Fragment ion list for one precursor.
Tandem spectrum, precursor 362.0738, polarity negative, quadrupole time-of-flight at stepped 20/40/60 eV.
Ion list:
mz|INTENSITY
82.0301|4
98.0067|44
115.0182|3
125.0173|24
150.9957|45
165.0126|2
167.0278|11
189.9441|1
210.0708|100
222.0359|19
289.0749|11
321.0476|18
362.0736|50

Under [M-H]-, neutral M equals 362.0738 + 1.0073 = 363.0811 Da.
Elemental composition C17H18ClN3O2S (+0.7 ppm, RDBE 10), picked from 116 formulas within 10 ppm.
How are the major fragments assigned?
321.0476 C15H14ClN2O2S-, loss of acetonitrile (C2H3N)
210.0708 C9H12N3OS-, loss of C8H5ClO
167.0278 C7H7N2OS-, loss of C10H10ClNO
150.9957 C8H4ClO-, loss of C9H13N3OS
125.0173 C5H5N2S-, loss of C12H12ClNO2
98.0067 C4H4NS-, loss of C13H13ClN2O2
82.0301 C4H4NO-, loss of C13H13ClN2OS
Cleaved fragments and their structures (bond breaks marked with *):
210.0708 *N1CCN(C(=O)c2csnc2C)CC1
150.9957 *C(=O)Cc1cccc(Cl)c1
98.0067 *c1csnc1C
What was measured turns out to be Cc1nscc1C(=O)N1CCN(C(=O)Cc2cccc(Cl)c2)CC1, i.e. C17H18ClN3O2S.
Isomers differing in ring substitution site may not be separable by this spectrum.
